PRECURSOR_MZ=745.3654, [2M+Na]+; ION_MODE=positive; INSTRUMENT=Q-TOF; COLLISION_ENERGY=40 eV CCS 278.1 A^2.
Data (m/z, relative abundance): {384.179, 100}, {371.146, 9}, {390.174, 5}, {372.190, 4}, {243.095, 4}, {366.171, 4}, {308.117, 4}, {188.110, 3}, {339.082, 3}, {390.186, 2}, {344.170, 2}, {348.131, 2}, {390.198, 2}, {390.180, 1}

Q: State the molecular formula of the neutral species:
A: C20H27NO5
Q: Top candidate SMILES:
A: C1COCCC1N(CC(=O)O)C(=O)c1cccc(OC2CCCCC2)c1
Q: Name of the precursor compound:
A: 2-{1-[3-(cyclohexyloxy)phenyl]-N-(oxan-4-yl)formamido}acetic acid
